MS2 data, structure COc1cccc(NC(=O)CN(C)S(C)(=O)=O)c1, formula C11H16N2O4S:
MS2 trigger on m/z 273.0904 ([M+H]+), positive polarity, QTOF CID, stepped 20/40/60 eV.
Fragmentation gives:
moz = [78.9849, 122.0275, 124.0234, 136.0764, 194.1061, 273.0915];
intensity = [28, 1000, 65, 157, 35, 24];
annotation = ["CH3O2S+", "C3H8NO2S+", "", "C8H10NO+", "C10H14N2O2+", "C11H17N2O4S+"]
